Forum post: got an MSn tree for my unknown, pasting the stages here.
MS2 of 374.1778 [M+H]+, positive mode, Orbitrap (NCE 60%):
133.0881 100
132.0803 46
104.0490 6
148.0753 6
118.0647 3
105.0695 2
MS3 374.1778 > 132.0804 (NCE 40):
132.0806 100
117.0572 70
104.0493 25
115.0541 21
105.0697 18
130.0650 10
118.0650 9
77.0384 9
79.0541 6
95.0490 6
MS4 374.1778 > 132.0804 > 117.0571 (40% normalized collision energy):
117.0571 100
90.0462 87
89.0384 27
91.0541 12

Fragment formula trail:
C21H28NO3S+ -(C12H18O3S)-> C9H10N+ -(CH3)-> C8H7N+
- Neutral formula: C21H27NO3S
- Which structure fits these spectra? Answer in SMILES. CCOc1cc(C)c(C(C)C)cc1S(=O)(=O)N1CCCc2ccccc21
